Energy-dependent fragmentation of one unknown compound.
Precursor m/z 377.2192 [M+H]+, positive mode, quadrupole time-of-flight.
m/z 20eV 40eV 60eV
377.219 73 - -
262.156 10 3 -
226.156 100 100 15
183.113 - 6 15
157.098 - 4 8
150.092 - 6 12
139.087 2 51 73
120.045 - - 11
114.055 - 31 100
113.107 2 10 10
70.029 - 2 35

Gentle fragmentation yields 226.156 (C11H20N3O2+) as the main ion, while stronger fragmentation makes 114.055 (C5H8NO2+) the main ion.
Fragments: 226.156 C11H20N3O2+; 183.113 C9H15N2O2+; 150.092 C9H12NO+; 139.087 C7H11N2O+; 120.045 C7H6NO+; 114.055 C5H8NO2+; 113.107 C6H13N2+; 70.029 C3H4NO+
Formula: C19H28N4O4
Smiles: COc1ccccc1NC(=O)C(C)N1CCN(C(=O)N2CCOCC2)CC1
Name: N-(2-methoxyphenyl)-2-[4-(morpholine-4-carbonyl)piperazin-1-yl]propanamide
